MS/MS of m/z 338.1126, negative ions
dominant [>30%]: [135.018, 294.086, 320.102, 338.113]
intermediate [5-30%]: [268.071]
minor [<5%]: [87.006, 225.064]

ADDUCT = [M-H]-
CANDIDATE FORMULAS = C11H22N3O7P (+1.0 ppm), C16H16F3N3O2 (+1.2 ppm), C13H17F4N3O3 (-2.1 ppm), C9H19FN7O4P (-6.3 ppm); 66 CHNOPSFCl formulas within 10 ppm
FORMULA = C16H16F3N3O2
PRECURSOR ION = C16H15F3N3O2-
SMILES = O=C(NC1CC(O)C1)c1ccc(Cn2ccc(C(F)(F)F)n2)cc1
INSTRUMENT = Bruker timsTOF Pro 2
COLLISION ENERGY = stepped 20/40/60 eV
CCS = 186.1
